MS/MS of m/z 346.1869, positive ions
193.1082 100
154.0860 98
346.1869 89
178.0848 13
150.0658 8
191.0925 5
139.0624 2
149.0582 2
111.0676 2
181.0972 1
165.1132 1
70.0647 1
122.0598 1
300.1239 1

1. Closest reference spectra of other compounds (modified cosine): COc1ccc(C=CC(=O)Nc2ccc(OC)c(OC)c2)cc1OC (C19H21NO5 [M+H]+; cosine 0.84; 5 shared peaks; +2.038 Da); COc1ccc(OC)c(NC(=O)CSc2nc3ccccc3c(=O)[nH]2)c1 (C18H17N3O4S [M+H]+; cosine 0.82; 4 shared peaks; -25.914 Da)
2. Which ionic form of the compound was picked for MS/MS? [M+H]+
3. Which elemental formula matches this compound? C17H23N5O3
4. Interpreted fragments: 193.1082 C9H13N4O+; 191.0925 C9H11N4O+; 178.0848 C8H10N4O+; 154.0860 C8H12NO2+; 150.0658 C7H8N3O+
5. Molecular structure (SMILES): COc1cc(NC(=O)Nc2c(C)nc(N(C)C)nc2C)cc(OC)c1
6. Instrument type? Orbitrap ID-X
7. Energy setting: merged NCE 20/30/60
